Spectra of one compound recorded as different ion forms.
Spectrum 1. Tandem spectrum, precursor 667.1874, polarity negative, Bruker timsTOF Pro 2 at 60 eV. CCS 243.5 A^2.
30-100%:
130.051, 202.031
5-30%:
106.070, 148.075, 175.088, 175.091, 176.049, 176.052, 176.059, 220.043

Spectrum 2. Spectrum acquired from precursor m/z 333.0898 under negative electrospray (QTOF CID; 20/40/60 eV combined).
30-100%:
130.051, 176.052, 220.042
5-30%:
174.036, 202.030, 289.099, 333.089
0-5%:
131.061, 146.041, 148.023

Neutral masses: 334.0973 from 667.1874 as [2M-H]-, 334.0971 from 333.0898 as [M-H]-.
1. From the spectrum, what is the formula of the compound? C16H15FN2O5
2. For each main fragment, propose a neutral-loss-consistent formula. from the [2M-H]- precursor, 202.031 C11H5FNO2-; 130.051 C5H8NO3-
3. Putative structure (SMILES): O=C(O)C1COCCN1C(=O)Cc1coc(-c2ccc(F)cc2)n1
4. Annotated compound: 4-{2-[2-(4-fluorophenyl)-1,3-oxazol-4-yl]acetyl}morpholine-3-carboxylic acid
